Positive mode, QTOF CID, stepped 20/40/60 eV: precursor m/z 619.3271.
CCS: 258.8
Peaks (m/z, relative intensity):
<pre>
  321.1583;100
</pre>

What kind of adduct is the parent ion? [2M+Na]+. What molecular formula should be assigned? C18H22N2O2.
